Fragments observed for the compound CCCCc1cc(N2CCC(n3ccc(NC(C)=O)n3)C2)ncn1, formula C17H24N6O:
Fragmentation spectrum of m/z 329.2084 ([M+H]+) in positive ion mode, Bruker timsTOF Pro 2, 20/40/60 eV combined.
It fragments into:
up to 5%: m/z 177.1382 [C11H17N2+] 164.1186 [C9H14N3+] 187.1232 [C12H15N2+] 287.1979 [C15H23N6+]
5 to 30%: m/z 161.0953 160.0873 [C9H10N3+]
over 30%: m/z 204.1499 [C12H18N3+] 329.2091 [C17H25N6O+]
Ion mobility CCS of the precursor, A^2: 176.0
